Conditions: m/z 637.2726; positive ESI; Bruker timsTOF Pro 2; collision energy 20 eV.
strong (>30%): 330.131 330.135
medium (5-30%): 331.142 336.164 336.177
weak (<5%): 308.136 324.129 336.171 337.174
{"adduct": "[2M+Na]+", "formula": "C16H21NO5"}
